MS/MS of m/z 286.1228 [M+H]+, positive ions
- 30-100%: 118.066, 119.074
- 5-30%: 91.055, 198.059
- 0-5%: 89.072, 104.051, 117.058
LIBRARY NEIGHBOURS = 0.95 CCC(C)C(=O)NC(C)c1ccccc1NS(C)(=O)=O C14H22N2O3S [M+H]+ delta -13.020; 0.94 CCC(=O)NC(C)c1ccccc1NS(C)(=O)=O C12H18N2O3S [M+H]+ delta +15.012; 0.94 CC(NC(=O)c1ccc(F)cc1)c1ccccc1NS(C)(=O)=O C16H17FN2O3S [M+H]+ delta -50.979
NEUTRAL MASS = 285.1147
CANDIDATE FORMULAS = C7H14F3N7O2 (-2.0 ppm), C12H19N3O3S (+2.8 ppm), C9H17F2N3O5 (+6.7 ppm), C14H17F2NO3 (-7.5 ppm), C12H22ClF2NS (+9.0 ppm); 29 CHNOPSFCl formulas within 10 ppm
FORMULA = C12H19N3O3S
FRAGMENTS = 198.059 C9H12NO2S+, 119.074 C8H9N+, 118.066 C8H8N+, 117.058 C8H7N+, 91.055 C7H7+
DIAGNOSTIC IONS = 91.055 = benzyl/tropylium
SMILES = CCNC(=O)NC(C)c1ccccc1NS(C)(=O)=O
INSTRUMENT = Bruker timsTOF Pro 2
COLLISION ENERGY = 20/40/60 eV combined
CCS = 163.3
